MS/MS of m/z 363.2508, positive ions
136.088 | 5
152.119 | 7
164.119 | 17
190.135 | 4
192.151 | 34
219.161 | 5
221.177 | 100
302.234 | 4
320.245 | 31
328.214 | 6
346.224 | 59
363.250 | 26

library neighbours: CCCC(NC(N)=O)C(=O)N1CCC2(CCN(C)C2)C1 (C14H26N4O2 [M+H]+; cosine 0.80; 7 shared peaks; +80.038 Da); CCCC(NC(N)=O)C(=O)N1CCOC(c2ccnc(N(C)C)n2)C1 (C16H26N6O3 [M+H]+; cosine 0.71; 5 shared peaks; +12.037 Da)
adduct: [M+H]+
formula: C18H30N6O2
fragments: 346.224 C18H28N5O2+, 328.214 C18H26N5O+, 320.245 C17H30N5O+, 221.177 C12H21N4+, 192.151 C11H18N3+, 164.119 C9H14N3+, 152.119 C8H14N3+, 136.088 C7H10N3+
smiles: CCCC(NC(N)=O)C(=O)N1CCCC(c2nnc3n2CCCCC3)C1
name: [(2R)-1-oxo-1-(3-{5H,6H,7H,8H,9H-[1,2,4]triazolo[4,3-a]azepin-3-yl}piperidin-1-yl)pentan-2-yl]urea
instrument: Bruker timsTOF Pro 2
collision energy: stepped 20/40/60 eV
ccs: 189.0
